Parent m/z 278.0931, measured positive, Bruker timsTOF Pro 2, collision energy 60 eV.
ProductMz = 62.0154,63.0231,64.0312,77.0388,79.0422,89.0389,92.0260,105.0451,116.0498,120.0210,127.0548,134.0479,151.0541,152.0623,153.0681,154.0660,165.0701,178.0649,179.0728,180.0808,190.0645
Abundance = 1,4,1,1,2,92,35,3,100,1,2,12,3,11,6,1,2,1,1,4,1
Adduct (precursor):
[M+H]+
Based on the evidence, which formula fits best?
C16H11N3O2
Structure, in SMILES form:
N#Cc1ccccc1COc1cccc(-c2nnco2)c1
